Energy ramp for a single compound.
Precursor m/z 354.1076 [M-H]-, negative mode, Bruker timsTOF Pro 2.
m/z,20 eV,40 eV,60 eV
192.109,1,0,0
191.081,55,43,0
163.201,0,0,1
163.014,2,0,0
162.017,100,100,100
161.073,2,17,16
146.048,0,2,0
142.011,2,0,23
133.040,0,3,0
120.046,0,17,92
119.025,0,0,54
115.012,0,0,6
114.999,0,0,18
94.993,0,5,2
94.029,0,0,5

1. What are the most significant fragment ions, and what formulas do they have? 191.081 C8H10F3N2-, 162.017 C6H3F3NO-, 142.011 C6H2F2NO-, 119.025 C6H3N2O-
2. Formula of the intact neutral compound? C16H16F3N3O3
3. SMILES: Oc1ccc(C(=O)NC(C)(C)COc2ccc(C(F)(F)F)cn2)cn1
